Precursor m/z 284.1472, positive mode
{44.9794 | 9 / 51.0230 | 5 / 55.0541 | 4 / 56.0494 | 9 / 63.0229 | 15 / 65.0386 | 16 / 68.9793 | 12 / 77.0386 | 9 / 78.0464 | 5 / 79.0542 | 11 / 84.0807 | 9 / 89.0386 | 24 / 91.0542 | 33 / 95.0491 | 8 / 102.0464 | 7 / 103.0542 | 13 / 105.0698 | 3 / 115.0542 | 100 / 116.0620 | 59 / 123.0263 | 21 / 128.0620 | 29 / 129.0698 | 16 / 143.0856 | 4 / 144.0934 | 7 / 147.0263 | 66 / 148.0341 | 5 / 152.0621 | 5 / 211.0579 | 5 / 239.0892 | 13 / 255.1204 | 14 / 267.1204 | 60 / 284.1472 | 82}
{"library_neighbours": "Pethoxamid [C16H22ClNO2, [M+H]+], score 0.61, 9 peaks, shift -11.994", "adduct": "[M+H]+", "candidate_formulas": "C18H21NS (+1.6 ppm), C8H19F2N7S (+3.0 ppm), C8H22N5O4P (-3.6 ppm), C10H25N3O2S2 (+3.9 ppm); 8 CHNOPSFCl formulas within 5 ppm", "formula": "C18H21NS", "precursor_ion": "C18H22NS+", "diagnostic_ions": "91.0542 = benzyl/tropylium", "class": "Phenylpiperidines", "name": "Tedatioxetine", "smiles": "Cc1ccc(Sc2ccccc2C2CCNCC2)cc1", "instrument": "Orbitrap ID-X, MSn scans merged into one pseudo-MS2", "collision_energy": "NCE 20/30/40/45/60 merged"}
